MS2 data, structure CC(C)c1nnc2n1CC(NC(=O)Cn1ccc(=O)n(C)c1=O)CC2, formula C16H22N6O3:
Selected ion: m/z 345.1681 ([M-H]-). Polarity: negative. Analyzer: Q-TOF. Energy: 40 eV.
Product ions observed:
82.0298 12 C4H4NO-
125.0351 100 C5H5N2O2-
139.0497 2 C6H7N2O2-
162.1031 8 C9H12N3-
179.1294 4 C9H15N4-
205.1107 2 C10H13N4O-
Collision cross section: 188.8
